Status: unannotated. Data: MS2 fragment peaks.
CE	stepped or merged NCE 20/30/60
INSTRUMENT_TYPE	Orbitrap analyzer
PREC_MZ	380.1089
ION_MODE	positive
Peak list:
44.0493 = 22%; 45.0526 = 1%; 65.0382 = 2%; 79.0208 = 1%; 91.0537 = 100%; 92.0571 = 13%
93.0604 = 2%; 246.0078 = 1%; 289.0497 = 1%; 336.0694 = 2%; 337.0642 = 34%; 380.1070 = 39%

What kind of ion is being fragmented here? [M+H-H2O]+
Identify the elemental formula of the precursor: C17H22N3O3S2+
What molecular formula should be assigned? C17H23N3O4S2
Ring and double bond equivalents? 8
Annotation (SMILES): CCS(=O)(=O)c1nnc(NC(=O)C(C)Oc2cc(C)ccc2C(C)C)s1
